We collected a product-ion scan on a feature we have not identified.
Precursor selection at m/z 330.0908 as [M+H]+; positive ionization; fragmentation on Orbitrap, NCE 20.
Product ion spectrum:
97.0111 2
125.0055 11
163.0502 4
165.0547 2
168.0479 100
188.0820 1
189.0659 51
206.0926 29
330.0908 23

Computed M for [M+H]+: 330.0908 - 1.0073 = 329.0835
Candidates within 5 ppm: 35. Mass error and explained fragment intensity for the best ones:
C16H15N3O3S +0.3 ppm, 100%
C8H17ClFN7O2S -0.5 ppm, 97%
C9H21ClN5O2PS -2.1 ppm, 97%
C13H16FN3O4S -3.1 ppm, 100%
C10H16N7O2PS +3.5 ppm, 99%
Candidate C16H15N3O3S preferred (+0.3 ppm, RDBE 11); candidates such as C13H16FN3O4S achieve the same coverage only with more heteroatom kinds.
Subformula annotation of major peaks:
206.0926 C10H12N3O2+, loss of C6H4OS
189.0659 C10H9N2O2+, loss of C6H7NOS
168.0479 C8H10NOS+, loss of C8H6N2O2
163.0502 C8H7N2O2+, loss of C8H9NOS
125.0055 C6H5OS+, loss of C10H11N3O2
Substructures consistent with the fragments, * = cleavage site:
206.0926 *NCCn1nc(-c2ccco2)ccc1=O
189.0659 *CCn1nc(-c2ccco2)ccc1=O
168.0479 *CCNC(=O)Cc1cccs1
163.0502 *n1nc(-c2ccco2)ccc1=O
With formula C16H15N3O3S, the structure that explains the spectrum is O=C(Cc1cccs1)NCCn1nc(-c2ccco2)ccc1=O.
